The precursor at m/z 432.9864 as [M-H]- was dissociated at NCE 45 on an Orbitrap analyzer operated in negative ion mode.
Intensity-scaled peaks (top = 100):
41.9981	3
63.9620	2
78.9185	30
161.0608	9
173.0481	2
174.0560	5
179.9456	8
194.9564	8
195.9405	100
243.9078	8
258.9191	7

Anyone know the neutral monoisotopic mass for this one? 433.9936
Any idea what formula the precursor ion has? C18H14BrN2O4S-
Assign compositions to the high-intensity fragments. 258.9191 C7H4BrN2O2S-; 243.9078 C7H3BrNO2S-; 179.9456 C7H3BrN-; 174.0560 C10H8NO2-; 161.0608 C10H9O2-; 78.9185 Br-
Composition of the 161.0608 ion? C10H9O2-
Which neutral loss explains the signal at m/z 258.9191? C11H10O2
What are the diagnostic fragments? 78.9185 = bromide; 41.9981 = cyanate
Neutral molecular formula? C18H15BrN2O4S
Number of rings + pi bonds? 12
Which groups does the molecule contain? amide; methoxy; nitrile; sulfonamide; benzene ring; aryl bromide
Elucidated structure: COc1cccc(C2(C(=O)NS(=O)(=O)c3cc(Br)cc(C#N)c3)CC2)c1
